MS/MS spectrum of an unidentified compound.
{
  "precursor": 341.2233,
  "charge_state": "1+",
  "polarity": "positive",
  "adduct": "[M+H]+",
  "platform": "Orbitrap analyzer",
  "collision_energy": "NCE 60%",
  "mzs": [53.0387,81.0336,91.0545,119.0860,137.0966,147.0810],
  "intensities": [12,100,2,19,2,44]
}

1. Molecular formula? C21H28N2O2
2. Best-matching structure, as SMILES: Cc1cc(C)c(C(=O)NCC2CCN(Cc3ccco3)CC2)c(C)c1
